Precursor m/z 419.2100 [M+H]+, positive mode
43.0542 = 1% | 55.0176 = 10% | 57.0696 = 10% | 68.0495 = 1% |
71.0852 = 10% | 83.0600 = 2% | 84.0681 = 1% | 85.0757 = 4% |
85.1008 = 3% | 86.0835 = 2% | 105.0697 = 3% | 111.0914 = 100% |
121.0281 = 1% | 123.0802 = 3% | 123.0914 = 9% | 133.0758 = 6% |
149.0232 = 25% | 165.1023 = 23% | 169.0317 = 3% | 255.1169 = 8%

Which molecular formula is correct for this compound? C21H30N4O3S. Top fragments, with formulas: 165.1023 C9H13N2O+; 133.0758 C8H9N2+; 123.0914 C7H11N2+; 111.0914 C6H11N2+; 85.0757 C4H9N2+; 55.0176 C3H3O+. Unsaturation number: 9. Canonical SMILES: Cc1ccc(S(=O)(=O)N2CCN(C(=O)CCn3nc(C)c(C)c3C)CC2)cc1C. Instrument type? Orbitrap ID-X. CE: NCE 60.
